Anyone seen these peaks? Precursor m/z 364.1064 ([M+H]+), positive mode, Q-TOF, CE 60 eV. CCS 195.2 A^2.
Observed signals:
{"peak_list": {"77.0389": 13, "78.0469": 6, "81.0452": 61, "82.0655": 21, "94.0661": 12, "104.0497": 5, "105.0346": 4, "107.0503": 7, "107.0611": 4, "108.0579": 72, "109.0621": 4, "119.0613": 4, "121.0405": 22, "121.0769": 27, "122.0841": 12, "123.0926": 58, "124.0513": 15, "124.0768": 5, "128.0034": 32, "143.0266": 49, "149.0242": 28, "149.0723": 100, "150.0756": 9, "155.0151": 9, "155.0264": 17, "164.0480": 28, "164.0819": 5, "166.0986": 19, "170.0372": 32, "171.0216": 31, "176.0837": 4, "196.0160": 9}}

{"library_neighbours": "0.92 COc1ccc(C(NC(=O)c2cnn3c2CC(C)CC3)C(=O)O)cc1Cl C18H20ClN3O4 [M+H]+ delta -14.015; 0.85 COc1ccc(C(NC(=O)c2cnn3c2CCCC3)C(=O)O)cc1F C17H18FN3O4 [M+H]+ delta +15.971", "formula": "C17H18ClN3O4", "rdbe": "10", "groups": "carboxylic acid; amide; methoxy; benzene ring; pyrazole; aryl chloride", "smiles": "COc1ccc(C(NC(=O)c2cnn3c2CCCC3)C(=O)O)cc1Cl"}
